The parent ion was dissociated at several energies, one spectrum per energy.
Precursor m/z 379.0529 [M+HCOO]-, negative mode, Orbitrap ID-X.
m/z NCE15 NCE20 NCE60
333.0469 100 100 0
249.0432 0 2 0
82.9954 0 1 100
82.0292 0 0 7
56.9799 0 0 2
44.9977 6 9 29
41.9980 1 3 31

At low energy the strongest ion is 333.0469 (C16H14ClN2O2S-), but at high energy 82.9954 (C4H3S-) outgrows it.
Question: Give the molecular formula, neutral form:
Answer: C16H15ClN2O2S
Question: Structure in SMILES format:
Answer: O=C(NCC1CC(=O)N(c2ccc(Cl)cc2)C1)c1cccs1
